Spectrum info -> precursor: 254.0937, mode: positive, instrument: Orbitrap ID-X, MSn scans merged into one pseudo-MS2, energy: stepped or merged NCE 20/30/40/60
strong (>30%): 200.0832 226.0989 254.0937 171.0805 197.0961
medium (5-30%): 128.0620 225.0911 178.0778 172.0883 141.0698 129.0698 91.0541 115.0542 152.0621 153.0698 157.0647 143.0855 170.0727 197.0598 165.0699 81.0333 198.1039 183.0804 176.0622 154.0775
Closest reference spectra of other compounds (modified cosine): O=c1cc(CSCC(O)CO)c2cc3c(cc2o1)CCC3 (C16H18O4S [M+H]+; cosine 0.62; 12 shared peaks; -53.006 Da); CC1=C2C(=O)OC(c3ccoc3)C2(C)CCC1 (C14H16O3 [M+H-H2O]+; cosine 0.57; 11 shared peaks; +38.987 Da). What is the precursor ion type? [M]+. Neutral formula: C16H14O3. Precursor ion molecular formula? C16H14O3+. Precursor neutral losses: CO (carbon monoxide) to 226.0989. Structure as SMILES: O=C1C(=Cc2ccco2)CCCC1=Cc1ccco1.
